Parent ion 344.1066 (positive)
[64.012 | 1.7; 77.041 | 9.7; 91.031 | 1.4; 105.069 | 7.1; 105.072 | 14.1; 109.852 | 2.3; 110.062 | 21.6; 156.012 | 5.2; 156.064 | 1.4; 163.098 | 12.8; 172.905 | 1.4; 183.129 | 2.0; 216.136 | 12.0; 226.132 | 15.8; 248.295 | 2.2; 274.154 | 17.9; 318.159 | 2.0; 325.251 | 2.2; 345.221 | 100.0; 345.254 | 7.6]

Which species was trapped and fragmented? [M+H]+
Candidate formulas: C17H17N3O3S (+0.8 ppm), C15H19F2N3S2 (+1.4 ppm), C14H21ClF3NOS (+2.6 ppm), C9H22ClN7OS2 (-6.6 ppm); 76 CHNOPSFCl formulas within 10 ppm
Which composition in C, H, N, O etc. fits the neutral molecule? C17H17N3O3S
Predicted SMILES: c1cc(NS(=O)(=O)c2ccc(NC(=O)CC)cc2)ccc1CC#N
Instrument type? Bruker timsTOF Pro 2
Which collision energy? 20 eV
Collision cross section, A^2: 244.2
